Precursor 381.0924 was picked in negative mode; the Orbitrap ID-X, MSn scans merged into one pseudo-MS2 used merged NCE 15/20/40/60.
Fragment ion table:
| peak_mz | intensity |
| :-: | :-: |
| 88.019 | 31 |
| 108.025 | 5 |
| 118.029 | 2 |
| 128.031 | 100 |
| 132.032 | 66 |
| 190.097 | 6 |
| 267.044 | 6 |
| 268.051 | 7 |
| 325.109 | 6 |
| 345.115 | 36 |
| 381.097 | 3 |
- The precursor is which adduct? [M+Cl]-
- Parent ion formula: C17H16ClF2N4O2-
- Annotated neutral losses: ClH (hydrogen chloride) to 345.115
- Elemental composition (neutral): C17H16F2N4O2
- Canonical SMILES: CN(C)Cc1noc2ccc(NC(=O)Nc3c(F)cccc3F)cc12
